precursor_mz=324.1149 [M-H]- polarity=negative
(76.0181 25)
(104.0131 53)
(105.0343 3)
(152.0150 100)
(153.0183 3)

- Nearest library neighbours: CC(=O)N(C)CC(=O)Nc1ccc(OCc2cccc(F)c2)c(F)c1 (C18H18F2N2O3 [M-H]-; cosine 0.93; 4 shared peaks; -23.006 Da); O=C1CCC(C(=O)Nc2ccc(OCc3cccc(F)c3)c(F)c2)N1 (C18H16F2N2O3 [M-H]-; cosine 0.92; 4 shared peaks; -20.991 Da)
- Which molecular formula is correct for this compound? C18H16FN3O2
- Suggested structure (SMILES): COc1ccc(NC(=O)c2ccc3nc(C)c(C)nc3c2)cc1F
- Which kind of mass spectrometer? Bruker timsTOF Pro 2
- Collision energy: 60 eV
- CCS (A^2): 270.8
